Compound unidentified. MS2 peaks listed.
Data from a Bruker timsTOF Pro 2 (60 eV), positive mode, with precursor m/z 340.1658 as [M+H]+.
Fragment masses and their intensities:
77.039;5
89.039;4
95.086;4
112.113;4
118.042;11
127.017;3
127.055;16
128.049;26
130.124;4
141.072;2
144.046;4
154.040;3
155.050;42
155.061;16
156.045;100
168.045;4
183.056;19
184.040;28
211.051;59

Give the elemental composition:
C19H21N3O3
Structural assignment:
O=C(c1c[nH]nc1-c1cc2ccccc2o1)N1CCCCC(CO)C1
